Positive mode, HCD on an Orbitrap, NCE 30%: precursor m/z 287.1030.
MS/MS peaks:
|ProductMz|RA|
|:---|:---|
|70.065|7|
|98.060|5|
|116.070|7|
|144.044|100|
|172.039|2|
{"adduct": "[M+H]+", "formula": "C15H14N2O4", "groups": "carboxylic acid, amide, benzene ring, pyrrolidine", "smiles": "C(=O)(O)C1CCN(C(=O)c2cc(-c3ccccc3)no2)C1", "name": "1-(3-phenyl-1,2-oxazole-5-carbonyl)pyrrolidine-3-carboxylic acid"}
